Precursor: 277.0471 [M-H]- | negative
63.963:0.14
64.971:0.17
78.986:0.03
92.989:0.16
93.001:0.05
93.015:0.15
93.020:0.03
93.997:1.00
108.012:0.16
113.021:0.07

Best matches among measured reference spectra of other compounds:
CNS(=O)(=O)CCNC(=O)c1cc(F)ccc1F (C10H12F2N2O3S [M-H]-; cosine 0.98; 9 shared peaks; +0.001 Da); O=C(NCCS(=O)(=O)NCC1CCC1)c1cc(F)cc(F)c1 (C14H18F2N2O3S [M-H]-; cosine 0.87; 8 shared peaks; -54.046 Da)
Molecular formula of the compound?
C10H12F2N2O3S
Formula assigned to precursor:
C10H11F2N2O3S-
Annotated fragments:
108.012 C2H6NO2S-, 93.997 CH4NO2S-, 64.971 HO2S-
Proposed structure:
CNS(=O)(=O)CCNC(=O)c1ccc(F)cc1F
Instrument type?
Bruker timsTOF Pro 2
Which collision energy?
40 eV
CCS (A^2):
155.8
